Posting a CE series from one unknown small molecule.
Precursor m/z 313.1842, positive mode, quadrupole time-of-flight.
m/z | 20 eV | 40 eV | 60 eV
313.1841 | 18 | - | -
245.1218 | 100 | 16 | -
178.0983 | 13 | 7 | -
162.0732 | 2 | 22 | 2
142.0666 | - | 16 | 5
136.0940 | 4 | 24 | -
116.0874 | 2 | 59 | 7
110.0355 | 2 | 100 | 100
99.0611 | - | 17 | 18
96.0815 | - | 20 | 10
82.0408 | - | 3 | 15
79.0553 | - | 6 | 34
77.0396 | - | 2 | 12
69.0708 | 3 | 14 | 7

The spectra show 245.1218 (C10H15F2N4O+) as the strongest signal at low energy, with 110.0355 (C4H4N3O+) taking its place at high energy.
adduct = [M+H]+
formula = C15H22F2N4O
smiles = C1(C(C)n2cc(NC(=O)N3CCC(F)(F)C(C)C3)cn2)CC1
